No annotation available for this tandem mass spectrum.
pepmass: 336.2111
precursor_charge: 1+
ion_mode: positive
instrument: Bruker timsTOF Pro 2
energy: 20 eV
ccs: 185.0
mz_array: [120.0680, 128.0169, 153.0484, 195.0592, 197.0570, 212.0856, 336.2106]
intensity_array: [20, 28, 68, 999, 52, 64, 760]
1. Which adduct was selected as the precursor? [M+H]+
2. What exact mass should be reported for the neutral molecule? 335.2031
3. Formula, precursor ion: C18H30N3OS+
4. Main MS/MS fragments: 212.0856 C9H14N3OS+, 195.0592 C9H11N2OS+, 153.0484 C7H9N2S+
5. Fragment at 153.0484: C7H9N2S+
6. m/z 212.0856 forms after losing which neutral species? C9H16
7. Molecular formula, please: C18H29N3OS
8. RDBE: 6
9. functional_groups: amide; secondary amine; thiazole
10. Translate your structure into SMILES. CC(=O)N(c1nc(CNC(C)CC2CCCCC2)cs1)C1CC1
